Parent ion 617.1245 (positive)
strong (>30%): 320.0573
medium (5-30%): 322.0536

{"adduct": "[2M+Na]+", "formula": "C13H15NO5S", "precursor_ion": "C26H30N2NaO10S2+", "instrument": "Bruker timsTOF Pro 2", "collision_energy": "20 eV", "ccs": "226.5"}
